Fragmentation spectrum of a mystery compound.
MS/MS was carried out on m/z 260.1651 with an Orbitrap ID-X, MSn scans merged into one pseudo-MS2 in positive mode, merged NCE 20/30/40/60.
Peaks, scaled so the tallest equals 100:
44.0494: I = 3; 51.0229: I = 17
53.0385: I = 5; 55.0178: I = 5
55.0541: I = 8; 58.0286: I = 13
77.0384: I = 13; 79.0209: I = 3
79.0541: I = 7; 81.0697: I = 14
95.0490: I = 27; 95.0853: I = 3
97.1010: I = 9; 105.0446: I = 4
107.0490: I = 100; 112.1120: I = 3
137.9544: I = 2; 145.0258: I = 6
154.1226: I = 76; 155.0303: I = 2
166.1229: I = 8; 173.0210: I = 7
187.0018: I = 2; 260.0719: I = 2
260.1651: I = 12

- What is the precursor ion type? [M+H-H2O]+
- what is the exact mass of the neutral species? 277.1678
- The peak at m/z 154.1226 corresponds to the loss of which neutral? C7H6O
- Structurally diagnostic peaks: 107.0490 = hydroxybenzyl, 77.0384 = phenyl
- Which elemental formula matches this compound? C16H23NO3
- Connectivity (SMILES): CN(Cc1ccc(O)cc1)C(=O)CC1(O)CCCCC1
